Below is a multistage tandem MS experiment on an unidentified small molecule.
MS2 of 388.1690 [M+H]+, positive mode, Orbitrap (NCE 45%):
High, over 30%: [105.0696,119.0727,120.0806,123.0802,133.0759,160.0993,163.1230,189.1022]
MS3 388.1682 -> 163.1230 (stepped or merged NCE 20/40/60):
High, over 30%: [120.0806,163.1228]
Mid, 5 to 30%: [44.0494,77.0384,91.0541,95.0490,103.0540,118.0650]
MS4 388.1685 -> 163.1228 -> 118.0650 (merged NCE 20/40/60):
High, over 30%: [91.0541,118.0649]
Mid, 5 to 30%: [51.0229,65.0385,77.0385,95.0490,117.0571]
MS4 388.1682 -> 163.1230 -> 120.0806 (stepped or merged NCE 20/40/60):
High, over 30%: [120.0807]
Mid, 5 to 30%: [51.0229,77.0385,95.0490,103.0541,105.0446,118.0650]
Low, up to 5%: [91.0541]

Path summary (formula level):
C20H26N3O3S+ -(C10H11NO3S)-> C10H15N2+ -(C2H7N)-> C8H8N+
C20H26N3O3S+ -(C10H11NO3S)-> C10H15N2+ -(C2H5N)-> C8H10N+
Question: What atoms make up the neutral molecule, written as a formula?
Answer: C20H25N3O3S
Question: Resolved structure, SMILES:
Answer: C(NS(=O)(=O)c1cc(C)ccc1C)C(=O)N1CCN(c2ccccc2)CC1
